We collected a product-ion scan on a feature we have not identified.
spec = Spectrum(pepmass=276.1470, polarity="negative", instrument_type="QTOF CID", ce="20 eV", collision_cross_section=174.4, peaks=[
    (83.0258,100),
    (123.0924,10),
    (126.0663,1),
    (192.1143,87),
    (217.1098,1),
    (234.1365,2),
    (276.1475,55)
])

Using [M-H]-, the arithmetic 276.1470 + 1.0073 gives 277.1543 Da for M.
8 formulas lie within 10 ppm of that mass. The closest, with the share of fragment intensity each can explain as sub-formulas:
C13H19N5O2 +1.4 ppm, 100%
C10H20FN5O3 -2.7 ppm, 57%
C11H24N3O3P -4.5 ppm, 57%
Best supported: C13H19N5O2, mass error +1.4 ppm, RDBE 7.
Going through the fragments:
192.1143 C10H14N3O-, loss of C3H4N2O
123.0924 C7H11N2-, loss of C6H7N3O2
83.0258 C3H3N2O-, loss of C10H15N3O
Identification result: 3-tert-butyl-N-[1-(5-methyl-1,2,4-oxadiazol-3-yl)ethyl]-1H-pyrazole-4-carboxamide (C13H19N5O2) with SMILES CC(C)(C)c1n[nH]cc1C(=O)NC(C)c1noc(C)n1.
